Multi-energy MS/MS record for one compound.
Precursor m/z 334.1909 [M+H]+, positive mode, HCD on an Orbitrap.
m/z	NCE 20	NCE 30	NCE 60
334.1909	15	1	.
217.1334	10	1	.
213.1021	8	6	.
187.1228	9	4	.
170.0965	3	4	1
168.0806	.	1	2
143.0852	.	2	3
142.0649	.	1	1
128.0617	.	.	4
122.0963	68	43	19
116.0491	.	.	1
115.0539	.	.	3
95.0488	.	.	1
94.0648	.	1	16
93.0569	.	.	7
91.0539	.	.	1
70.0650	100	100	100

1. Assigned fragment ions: 122.0963 C8H12N+; 94.0648 C6H8N+; 70.0650 C4H8N+
2. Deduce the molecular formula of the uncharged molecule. C21H23N3O
3. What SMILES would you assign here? CCc1ccc(NC(=O)N2CCCC2C(C#N)c2ccccc2)cc1
